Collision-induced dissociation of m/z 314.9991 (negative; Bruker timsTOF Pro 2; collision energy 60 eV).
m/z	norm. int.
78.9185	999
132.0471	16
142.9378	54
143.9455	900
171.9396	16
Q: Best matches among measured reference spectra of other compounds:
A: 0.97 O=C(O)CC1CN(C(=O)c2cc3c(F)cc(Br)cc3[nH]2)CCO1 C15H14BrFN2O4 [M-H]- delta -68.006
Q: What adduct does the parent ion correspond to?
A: [M-H]-
Q: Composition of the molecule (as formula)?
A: C11H13BrN2O4
Q: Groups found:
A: carboxylic acid; amide; morpholine; aryl bromide
Q: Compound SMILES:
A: C1COC(CC(=O)O)CN1C(=O)c1cc(Br)c[nH]1
